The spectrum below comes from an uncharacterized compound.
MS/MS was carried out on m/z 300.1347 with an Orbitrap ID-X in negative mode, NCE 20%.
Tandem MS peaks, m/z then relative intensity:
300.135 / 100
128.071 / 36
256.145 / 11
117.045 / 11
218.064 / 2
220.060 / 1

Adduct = [M-H]-
Neutral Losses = CO2 (carbon dioxide) to 256.145
Formula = C16H19N3O3
Smiles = CC(C(=O)N1CCC(C(=O)O)CC1)n1cnc2ccccc21
